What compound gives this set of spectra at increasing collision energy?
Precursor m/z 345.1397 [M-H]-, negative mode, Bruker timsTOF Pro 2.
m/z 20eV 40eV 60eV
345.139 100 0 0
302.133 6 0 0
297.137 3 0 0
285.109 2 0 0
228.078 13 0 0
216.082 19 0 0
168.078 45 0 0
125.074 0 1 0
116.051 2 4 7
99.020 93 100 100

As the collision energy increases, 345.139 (C17H21N4O2S-) gives way to 99.020 (C3H3N2O2-) as the dominant ion.
Question: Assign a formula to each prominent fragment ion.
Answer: 228.078 C12H10N3O2-; 168.078 C7H10N3O2-; 99.020 C3H3N2O2-
Question: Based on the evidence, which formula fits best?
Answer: C17H22N4O2S
Question: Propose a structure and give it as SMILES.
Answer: CSC1CCN(C(=O)C(Cc2c[nH]c3ccccc23)NC(N)=O)C1
Question: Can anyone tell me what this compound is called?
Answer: [3-(1H-indol-3-yl)-1-[3-(methylsulfanyl)pyrrolidin-1-yl]-1-oxopropan-2-yl]urea
